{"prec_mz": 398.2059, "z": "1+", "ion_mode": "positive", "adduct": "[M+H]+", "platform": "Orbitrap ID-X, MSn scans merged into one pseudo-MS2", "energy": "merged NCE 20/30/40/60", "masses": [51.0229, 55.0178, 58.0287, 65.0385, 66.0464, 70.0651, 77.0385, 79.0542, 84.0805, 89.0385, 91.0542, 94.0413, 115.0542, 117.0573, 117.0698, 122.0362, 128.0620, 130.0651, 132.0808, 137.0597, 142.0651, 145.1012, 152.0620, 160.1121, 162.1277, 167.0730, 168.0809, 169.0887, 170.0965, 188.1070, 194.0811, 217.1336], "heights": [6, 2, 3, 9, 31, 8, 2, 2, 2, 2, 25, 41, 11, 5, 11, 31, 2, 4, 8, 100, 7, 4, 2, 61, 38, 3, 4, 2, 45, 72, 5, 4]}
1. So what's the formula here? C22H27N3O4
2. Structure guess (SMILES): COc1cc(CNC(=O)N2CCCC2Cc2ccccc2)ccc1OCC(N)=O
